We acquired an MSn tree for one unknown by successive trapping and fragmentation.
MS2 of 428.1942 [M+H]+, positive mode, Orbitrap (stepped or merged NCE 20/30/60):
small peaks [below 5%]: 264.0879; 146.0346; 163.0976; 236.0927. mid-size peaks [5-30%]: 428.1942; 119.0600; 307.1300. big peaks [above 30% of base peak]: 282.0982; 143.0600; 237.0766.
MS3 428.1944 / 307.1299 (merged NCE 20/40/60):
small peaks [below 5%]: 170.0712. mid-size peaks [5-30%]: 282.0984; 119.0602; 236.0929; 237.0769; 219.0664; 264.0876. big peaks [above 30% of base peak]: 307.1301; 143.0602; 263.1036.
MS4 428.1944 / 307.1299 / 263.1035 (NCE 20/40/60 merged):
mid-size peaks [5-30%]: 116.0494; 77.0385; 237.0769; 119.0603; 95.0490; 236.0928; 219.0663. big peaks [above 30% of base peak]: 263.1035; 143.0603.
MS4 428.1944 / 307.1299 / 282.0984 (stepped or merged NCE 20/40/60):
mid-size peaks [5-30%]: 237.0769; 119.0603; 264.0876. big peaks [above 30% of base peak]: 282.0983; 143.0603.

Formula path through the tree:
C22H22N9O+, minus C6H7N3 gives C16H15N6O+, minus C2H4O gives C14H11N6+
Question: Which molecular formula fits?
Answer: C22H21N9O
Question: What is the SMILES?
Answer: O=C(c1cn(-c2cc(Nc3ccccc3)ncn2)cn1)N1CCN(c2ncccn2)CC1
Question: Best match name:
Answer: N-PHENYL-6-{4-[4-(PYRIMIDIN-2-YL)PIPERAZINE-1-CARBONYL]-1H-IMIDAZOL-1-YL}PYRIMIDIN-4-AMINE
